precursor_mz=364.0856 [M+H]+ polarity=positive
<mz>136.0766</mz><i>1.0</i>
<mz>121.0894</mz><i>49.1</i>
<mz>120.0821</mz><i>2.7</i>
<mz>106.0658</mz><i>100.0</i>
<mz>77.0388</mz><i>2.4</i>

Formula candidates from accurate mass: C17H17NO6S (+1.8 ppm), C19H19Cl2NO2 (-2.6 ppm), C14H15F2NO8 (+4.8 ppm); 115 CHNOPSFCl formulas within 10 ppm. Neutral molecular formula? C17H17NO6S. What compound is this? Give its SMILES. CCN(c1ccccc1)S(=O)(=O)c1cc2c(c(C(=O)O)c1)OCCO2. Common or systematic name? 7-[ethyl(phenyl)sulfamoyl]-2,3-dihydro-1,4-benzodioxine-5-carboxylic acid. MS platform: Bruker timsTOF Pro 2. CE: 40 eV. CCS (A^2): 175.3.
